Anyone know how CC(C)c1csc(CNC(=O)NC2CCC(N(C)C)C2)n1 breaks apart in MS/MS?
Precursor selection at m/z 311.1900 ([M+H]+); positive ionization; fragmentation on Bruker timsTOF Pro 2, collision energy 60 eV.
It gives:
mzs = { 67.0546, 71.0736, 77.0394, 79.0546, 85.0113, 94.0658, 99.0266, 107.0733, 112.1126, 113.0424, 125.0295, 140.0533, 155.1184 };
intensities = { 4, 7, 14, 21, 58, 7, 51, 13, 55, 15, 4, 100, 29 };
Collision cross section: 175.1
